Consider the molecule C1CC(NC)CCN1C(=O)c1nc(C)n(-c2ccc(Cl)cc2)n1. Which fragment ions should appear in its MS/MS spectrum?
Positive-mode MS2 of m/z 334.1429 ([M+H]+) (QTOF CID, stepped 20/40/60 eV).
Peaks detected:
strong (>30%): 151.0062 220.0279 251.0697 334.1432
medium (5-30%): 84.0811 98.9998 111.0000 233.0593 238.0376 303.1017
weak (<5%): 139.0057 249.0533
CCS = 181.1
